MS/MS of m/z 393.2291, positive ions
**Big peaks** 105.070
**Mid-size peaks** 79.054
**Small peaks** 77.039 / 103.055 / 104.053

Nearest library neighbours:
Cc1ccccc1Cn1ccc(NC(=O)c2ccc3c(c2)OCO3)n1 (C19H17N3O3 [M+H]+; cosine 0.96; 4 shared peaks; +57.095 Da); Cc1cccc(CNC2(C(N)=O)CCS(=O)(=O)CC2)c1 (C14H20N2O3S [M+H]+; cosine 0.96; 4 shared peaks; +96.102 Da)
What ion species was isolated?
[M+H]+
Possible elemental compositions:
C23H28N4O2 (+1.5 ppm), C23H36OS2 (+2.7 ppm), C17H32F4O5 (+8.3 ppm), C28H28N2 (-8.7 ppm); 55 CHNOPSFCl formulas within 10 ppm
Anyone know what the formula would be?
C23H28N4O2
Candidate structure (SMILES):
Cc1ccc(CN(C)CCC(=O)Nc2c(C)n(C)n(-c3ccccc3)c2=O)cc1
Which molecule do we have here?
N-(1,5-dimethyl-3-oxo-2-phenyl-2,3-dihydro-1H-pyrazol-4-yl)-3-{methyl[(4-methylphenyl)methyl]amino}propanamide
Instrument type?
Bruker timsTOF Pro 2
Collision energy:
60 eV
Collision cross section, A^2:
194.7
